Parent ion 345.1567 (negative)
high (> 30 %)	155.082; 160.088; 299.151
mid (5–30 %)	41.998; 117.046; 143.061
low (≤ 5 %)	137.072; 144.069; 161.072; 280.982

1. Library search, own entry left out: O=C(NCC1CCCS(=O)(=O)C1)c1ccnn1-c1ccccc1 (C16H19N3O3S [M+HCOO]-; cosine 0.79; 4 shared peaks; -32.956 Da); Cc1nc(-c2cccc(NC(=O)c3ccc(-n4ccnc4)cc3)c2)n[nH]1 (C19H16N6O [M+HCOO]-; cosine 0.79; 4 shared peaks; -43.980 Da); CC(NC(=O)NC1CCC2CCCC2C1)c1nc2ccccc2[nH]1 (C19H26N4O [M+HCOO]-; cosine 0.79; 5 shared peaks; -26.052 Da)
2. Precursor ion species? [M+HCOO]-
3. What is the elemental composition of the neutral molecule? C16H20N4O2
4. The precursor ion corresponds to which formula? C17H21N4O4-
5. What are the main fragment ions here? 299.151 C16H19N4O2-; 160.088 C9H10N3-; 155.082 C7H11N2O2-; 143.061 C9H7N2-; 117.046 C7H5N2-; 41.998 CNO-
6. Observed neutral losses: CH2O2 (formic acid from the adduct) to 299.151
7. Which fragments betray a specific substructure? 41.998 = cyanate
8. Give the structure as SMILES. CN1CCC(C(=O)NC(C)c2nc3ccccc3[nH]2)CC1=O
9. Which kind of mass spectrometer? Orbitrap ID-X, MSn scans merged into one pseudo-MS2
10. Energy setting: stepped or merged NCE 15/20/40/60
